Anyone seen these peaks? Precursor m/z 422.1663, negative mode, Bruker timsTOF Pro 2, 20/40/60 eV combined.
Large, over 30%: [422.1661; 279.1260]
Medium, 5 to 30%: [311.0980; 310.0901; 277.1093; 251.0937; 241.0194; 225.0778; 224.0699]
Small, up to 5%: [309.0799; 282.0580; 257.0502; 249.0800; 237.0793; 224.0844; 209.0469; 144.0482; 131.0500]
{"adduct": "[M-H]-", "formula": "C22H25N5O2S", "smiles": "O=C1CCC(CSc2nc3nn(-c4ccccc4)c(=O)c-3c3n2CCCCC3)CN1"}
